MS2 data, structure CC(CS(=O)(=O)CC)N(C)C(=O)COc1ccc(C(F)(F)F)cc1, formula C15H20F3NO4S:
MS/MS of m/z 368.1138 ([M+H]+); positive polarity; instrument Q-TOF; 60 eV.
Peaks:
77.0060	7	C2H5OS+
79.0218	6	C2H7OS+
84.0811	3	C5H10N+
95.0297	2
98.0607	7	C5H8NO+
113.0839	6	C6H11NO+
125.0202	2	C7H3F2+
127.0360	20
145.0267	100	C7H4F3+
147.0419	6	C7H6F3+
173.0325	6
175.0369	8	C8H6F3O+
